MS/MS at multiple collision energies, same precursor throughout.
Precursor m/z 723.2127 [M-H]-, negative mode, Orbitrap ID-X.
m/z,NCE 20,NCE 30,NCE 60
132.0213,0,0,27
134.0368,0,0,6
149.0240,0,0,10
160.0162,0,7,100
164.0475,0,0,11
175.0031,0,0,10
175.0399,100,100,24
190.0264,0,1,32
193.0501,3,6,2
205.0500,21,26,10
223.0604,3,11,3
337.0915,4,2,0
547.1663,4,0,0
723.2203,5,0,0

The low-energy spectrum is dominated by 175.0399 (C10H7O3-), the high-energy spectrum by 160.0162 (C9H4O3-).
Which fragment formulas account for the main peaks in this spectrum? 223.0604 C11H11O5-; 205.0500 C11H9O4-; 190.0264 C10H6O4-; 175.0399 C10H7O3-; 175.0031 C9H3O4-; 164.0475 C9H8O3-; 160.0162 C9H4O3-; 132.0213 C8H4O2-. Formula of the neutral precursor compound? C33H40O18. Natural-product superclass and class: Shikimates and Phenylpropanoids > Phenylpropanoids (C6-C3). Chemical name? 1-Sinapoyl-2-feruloylgentiobiose. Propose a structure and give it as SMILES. C(=CC(=O)OC1C(OC(=O)C=Cc2cc(OC)c(O)c(OC)c2)OC(COC2OC(CO)C(O)C(O)C2O)C(O)C1O)c1ccc(O)c(OC)c1. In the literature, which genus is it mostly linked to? Brassica.
